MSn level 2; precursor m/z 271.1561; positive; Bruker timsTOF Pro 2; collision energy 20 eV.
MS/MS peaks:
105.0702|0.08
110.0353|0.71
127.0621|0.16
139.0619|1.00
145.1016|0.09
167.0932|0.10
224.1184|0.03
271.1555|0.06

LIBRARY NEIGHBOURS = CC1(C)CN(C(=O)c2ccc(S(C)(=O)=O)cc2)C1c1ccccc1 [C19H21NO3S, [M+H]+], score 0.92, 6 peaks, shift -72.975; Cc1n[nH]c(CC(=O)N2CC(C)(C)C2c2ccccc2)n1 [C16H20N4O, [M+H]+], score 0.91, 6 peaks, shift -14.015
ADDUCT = [M+H]+
CANDIDATE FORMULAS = C12H19FN4O2 (-1.4 ppm), C15H18N4O (+2.8 ppm), C14H23ClN2O (-4.0 ppm), C8H15FN10 (+8.5 ppm), C12H22N4OS (-9.7 ppm); 16 CHNOPSFCl formulas within 10 ppm
FORMULA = C15H18N4O
FRAGMENTS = 139.0619 C5H7N4O+, 127.0621 C4H7N4O+, 110.0353 C4H4N3O+
GROUPS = amide; benzene ring
SMILES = Cn1cnc(C(=O)N2CC(C)(C)C2c2ccccc2)n1
